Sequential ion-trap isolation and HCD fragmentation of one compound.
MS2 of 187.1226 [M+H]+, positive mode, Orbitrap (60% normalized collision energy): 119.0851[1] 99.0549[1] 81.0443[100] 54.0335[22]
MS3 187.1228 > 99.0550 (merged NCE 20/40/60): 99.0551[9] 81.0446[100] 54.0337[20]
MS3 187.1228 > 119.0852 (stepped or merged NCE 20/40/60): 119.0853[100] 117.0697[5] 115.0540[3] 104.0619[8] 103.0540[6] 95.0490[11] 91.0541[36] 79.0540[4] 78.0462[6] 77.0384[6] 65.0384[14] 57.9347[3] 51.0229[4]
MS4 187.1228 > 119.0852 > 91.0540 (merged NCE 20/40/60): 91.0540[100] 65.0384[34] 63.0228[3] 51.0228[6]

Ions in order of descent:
C12H15N2+ -(C3H4N2)-> C9H11+ -(C2H4)-> C7H7+
Q: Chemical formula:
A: C12H14N2
Q: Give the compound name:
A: Detomidine
Q: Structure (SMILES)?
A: Cc1cccc(Cc2cnc[nH]2)c1C
